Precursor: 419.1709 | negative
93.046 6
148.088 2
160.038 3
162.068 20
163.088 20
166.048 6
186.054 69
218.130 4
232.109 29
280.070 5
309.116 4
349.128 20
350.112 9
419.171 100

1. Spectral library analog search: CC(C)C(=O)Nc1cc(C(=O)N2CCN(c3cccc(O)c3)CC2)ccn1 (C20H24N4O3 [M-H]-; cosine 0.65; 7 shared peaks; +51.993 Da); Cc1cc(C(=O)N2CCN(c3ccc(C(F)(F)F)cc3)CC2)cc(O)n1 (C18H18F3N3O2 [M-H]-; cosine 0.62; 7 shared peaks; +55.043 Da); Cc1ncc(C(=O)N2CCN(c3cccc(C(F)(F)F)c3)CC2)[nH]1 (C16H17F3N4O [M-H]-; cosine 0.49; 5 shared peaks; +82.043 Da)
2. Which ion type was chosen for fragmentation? [M-H]-
3. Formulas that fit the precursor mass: C16H26F6N4S (-0.1 ppm), C16H35ClFN2O3PS (+0.8 ppm), C21H23F3N4O2 (+2.1 ppm), C20H25FN4O5 (-6.5 ppm); 151 CHNOPSFCl formulas within 10 ppm
4. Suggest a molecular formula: C21H23F3N4O2
5. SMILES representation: CC(C)C(=O)Nc1cc(C(=O)N2CCN(c3ccc(C(F)(F)F)cc3)CC2)ccn1
6. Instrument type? Bruker timsTOF Pro 2
7. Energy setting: 40 eV
8. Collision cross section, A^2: 203.7
